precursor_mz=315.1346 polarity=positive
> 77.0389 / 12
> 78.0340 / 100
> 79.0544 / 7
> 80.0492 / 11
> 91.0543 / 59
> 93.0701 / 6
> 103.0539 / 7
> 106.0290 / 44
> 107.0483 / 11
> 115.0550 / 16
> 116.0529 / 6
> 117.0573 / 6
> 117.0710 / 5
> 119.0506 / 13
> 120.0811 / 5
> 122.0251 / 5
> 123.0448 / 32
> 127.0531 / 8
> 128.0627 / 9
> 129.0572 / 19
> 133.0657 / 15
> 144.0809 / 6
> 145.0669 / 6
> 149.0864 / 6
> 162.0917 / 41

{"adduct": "[M+H]+", "neutral_mass": "314.1267", "candidate_formulas": "C8H20FN6O4P (+1.8 ppm), C17H18N2O4 (+2.1 ppm), C20H17F3 (-2.9 ppm), C14H25ClF2OS (-3.0 ppm), C12H24F2N2OS2 (-7.9 ppm); 48 CHNOPSFCl formulas within 10 ppm", "formula": "C17H18N2O4", "smiles": "CCc1ccc(C2CCCN2C(=O)c2ccc(C(=O)O)nc2)o1", "instrument": "Bruker timsTOF Pro 2", "collision_energy": "60 eV", "ccs": "172.1"}
